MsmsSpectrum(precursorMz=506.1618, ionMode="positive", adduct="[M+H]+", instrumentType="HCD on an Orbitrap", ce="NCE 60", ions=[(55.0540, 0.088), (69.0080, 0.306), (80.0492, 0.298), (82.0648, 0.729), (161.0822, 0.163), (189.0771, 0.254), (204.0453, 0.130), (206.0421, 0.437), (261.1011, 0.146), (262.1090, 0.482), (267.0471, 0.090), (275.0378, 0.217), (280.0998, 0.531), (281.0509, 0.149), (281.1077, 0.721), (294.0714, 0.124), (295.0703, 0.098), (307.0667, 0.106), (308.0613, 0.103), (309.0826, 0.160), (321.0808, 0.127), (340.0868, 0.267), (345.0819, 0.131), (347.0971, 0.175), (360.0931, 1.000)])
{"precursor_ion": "C21H25FN7O5S+", "fragments": "360.0931 C16H15FN5O2S+; 347.0971 C16H16FN4O2S+; 340.0868 C16H14N5O2S+; 189.0771 C9H9N4O+; 161.0822 C8H9N4+; 82.0648 C5H8N+; 80.0492 C5H6N+; 69.0080 C2HN2O+", "formula": "C21H24FN7O5S", "smiles": "CC(C)c1noc(C2CCN(c3ncnc(Nc4ccc(S(C)(=O)=O)cc4F)c3[N+](=O)[O-])CC2)n1"}
